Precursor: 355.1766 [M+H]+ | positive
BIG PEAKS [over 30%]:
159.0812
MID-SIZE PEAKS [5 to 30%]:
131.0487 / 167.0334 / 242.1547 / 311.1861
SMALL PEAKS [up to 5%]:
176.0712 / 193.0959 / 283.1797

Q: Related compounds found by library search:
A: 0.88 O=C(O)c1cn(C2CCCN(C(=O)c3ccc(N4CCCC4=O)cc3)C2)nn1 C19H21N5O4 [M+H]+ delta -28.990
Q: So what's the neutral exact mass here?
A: 354.1692
Q: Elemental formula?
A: C19H22N4O3
Q: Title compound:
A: 1-[1-(4-cyclobutylbenzoyl)piperidin-4-yl]-1H-1,2,3-triazole-4-carboxylic acid
Q: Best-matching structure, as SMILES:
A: O=C(O)c1cn(C2CCN(C(=O)c3ccc(C4CCC4)cc3)CC2)nn1
Q: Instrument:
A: Bruker timsTOF Pro 2
Q: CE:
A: 20 eV
Q: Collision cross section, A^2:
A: 192.5
